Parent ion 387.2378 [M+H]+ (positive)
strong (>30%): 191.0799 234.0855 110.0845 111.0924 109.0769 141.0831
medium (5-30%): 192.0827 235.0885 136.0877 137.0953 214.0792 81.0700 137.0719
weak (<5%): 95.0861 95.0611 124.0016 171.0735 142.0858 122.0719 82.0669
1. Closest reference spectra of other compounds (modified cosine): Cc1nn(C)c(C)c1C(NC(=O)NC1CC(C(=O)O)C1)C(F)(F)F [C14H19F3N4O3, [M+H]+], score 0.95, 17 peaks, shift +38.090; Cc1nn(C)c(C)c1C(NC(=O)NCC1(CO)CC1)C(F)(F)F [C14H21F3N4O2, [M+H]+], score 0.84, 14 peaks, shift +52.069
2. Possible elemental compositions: C14H35N4O6P (+2.9 ppm), C19H29F3N4O (+3.0 ppm), C12H32FN8O3P (-3.6 ppm), C20H35ClN2O3 (-8.0 ppm); 52 CHNOPSFCl formulas within 10 ppm
3. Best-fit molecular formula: C19H29F3N4O
4. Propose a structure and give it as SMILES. Cc1nn(C)c(C)c1C(NC(=O)N1CCCC1CC1CCCC1)C(F)(F)F
5. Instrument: Bruker timsTOF Pro 2
6. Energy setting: 60 eV
7. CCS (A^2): 192.9
